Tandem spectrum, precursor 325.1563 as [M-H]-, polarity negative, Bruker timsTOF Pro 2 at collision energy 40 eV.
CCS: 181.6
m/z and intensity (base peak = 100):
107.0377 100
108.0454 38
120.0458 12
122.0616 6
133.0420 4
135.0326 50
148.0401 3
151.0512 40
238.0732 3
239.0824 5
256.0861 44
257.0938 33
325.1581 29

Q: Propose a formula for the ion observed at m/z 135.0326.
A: C7H5NO2-
Q: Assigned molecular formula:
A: C19H22N2O3
Q: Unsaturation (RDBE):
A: 10
Q: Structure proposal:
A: Cc1cc(=O)c(C(=O)NCc2cccc(OC3CCCC3)c2)c[nH]1
Q: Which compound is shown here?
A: N-{[3-(cyclopentyloxy)phenyl]methyl}-6-methyl-4-oxo-1,4-dihydropyridine-3-carboxamide
